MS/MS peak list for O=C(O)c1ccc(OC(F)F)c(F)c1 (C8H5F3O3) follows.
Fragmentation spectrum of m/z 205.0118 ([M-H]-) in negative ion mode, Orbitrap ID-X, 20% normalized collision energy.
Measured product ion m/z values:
# major [above 30% of base peak]
161.0213, 111.0246
# moderate [5-30%]
205.0111, 141.0153
# minor [below 5%]
93.0142
